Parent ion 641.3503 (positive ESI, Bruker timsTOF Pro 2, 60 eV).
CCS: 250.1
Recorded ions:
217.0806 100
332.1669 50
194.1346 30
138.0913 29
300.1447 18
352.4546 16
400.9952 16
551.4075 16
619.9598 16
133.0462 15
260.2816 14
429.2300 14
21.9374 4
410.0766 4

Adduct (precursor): [2M+Na]+
So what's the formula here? C14H23N5O3
What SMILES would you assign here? COc1ncnc(N(C)C)c1NC(=O)N1CC(C)OC(C)C1
